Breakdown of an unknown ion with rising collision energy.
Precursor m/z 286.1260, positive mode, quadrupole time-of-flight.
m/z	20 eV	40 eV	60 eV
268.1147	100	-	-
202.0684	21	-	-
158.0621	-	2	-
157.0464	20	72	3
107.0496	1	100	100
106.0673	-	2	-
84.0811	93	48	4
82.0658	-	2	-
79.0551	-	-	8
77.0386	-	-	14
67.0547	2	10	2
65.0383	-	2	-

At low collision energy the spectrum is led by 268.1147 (C14H16F2NO2+); at high energy, 107.0496 (C7H7O+) takes over.
Which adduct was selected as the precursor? [M+H]+. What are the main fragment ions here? 268.1147 C14H16F2NO2+; 202.0684 C9H10F2NO2+; 157.0464 C8H7F2O+; 107.0496 C7H7O+; 84.0811 C5H10N+; 77.0386 C6H5+. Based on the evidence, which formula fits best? C14H17F2NO3. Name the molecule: 2-[4-(difluoromethoxy)phenyl]-N-[(1-hydroxycyclobutyl)methyl]acetamide. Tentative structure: O=C(Cc1ccc(OC(F)F)cc1)NCC1(O)CCC1.
